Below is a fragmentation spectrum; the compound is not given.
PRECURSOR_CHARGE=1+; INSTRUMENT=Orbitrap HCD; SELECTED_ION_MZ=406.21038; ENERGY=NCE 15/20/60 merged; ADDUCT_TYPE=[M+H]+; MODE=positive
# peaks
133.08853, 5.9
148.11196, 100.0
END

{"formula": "C22H26F3N3O", "groups": "amide, secondary amine, aniline nitrogen, benzene ring, pyrrolidine, trifluoromethyl", "smiles": "CC(NC(=O)C1CNCC1c1ccc(C(F)(F)F)cc1)c1ccc(N(C)C)cc1"}
